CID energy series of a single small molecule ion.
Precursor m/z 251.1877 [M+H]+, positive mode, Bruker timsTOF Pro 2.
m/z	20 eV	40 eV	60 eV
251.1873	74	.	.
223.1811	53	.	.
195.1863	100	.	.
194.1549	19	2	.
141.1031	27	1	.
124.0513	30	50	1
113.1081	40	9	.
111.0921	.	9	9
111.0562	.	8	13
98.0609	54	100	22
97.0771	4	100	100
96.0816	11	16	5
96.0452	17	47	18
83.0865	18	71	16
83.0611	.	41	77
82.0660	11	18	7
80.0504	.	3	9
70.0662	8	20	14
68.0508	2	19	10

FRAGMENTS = 124.0513 C5H6N3O+, 98.0609 C5H8NO+, 96.0816 C6H10N+, 96.0452 C5H6NO+, 83.0865 C6H11+, 82.0660 C5H8N+, 70.0662 C4H8N+, 68.0508 C4H6N+
FORMULA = C13H22N4O
SMILES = C(CNC(=O)c1nnn(C)c1C)C1(C)CCCC1
